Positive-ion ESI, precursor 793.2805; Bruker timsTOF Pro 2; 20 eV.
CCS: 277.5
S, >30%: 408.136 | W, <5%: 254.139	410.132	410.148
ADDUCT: [2M+Na]+
NEUTRAL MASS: 385.1460
FORMULA: C20H23N3O3S
